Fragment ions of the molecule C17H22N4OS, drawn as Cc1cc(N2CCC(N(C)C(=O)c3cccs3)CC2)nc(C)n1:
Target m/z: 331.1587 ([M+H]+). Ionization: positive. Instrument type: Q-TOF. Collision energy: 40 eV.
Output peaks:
0-5%: [107.0607 180.0491 208.0796]
5-30%: [162.1033 331.1599]
30-100%: [110.9903 136.0875 190.1350]
CCS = 183.5
